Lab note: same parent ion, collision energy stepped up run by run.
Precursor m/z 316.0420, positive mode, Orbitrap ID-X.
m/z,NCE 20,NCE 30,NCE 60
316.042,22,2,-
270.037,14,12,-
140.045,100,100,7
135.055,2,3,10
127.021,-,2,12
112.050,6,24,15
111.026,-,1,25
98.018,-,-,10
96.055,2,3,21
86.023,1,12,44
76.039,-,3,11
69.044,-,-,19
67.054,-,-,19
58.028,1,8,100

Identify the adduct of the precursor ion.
[M+H]+
Fragment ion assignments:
270.037 C10H12N3O2S2+, 140.045 C5H6N3O2+, 112.050 C4H6N3O+, 111.026 C6H7S+, 96.055 C4H6N3+, 69.044 C3H5N2+
From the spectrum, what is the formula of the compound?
C11H13N3O4S2
Which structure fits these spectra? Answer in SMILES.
Cc1cc(S(=O)(=O)Nc2cnn(CC(=O)O)c2)c(C)s1
